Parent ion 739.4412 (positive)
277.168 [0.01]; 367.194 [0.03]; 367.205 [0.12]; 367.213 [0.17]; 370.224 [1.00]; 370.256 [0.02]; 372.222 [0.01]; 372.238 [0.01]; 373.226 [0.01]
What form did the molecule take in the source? [2M+H]+
Monoisotopic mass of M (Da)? 369.2165
Write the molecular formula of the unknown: C20H27N5O2
Product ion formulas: 370.224 C20H28N5O2+
Calc. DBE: 10
SMILES: C1CN(Cc2cccnc2)CCN1C(=O)c1nn(C)c2c1CC(C)OC2C
Instrument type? Bruker timsTOF Pro 2
Collision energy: 20 eV
CCS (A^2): 283.1
